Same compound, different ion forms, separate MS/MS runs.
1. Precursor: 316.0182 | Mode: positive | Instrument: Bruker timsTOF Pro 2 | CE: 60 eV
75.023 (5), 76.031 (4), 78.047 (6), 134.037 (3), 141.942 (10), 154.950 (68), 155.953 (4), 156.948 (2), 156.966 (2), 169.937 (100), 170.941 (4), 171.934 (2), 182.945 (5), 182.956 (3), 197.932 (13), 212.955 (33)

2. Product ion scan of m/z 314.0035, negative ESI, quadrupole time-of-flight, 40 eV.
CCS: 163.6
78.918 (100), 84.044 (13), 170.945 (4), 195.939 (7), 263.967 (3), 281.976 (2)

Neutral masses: 315.0109 from 316.0182 as [M+H]+, 315.0108 from 314.0035 as [M-H]-.
{"formula": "C12H14BrNO4", "fragments": "from the [M-H]- precursor, 263.967 C11H7BrNO2-, 195.939 C7H3BrNO-, 170.945 C6H4BrO-, 84.044 C4H6NO-, 78.918 Br-", "smiles": "COc1cc(Br)ccc1C(=O)NCCCC(=O)O"}
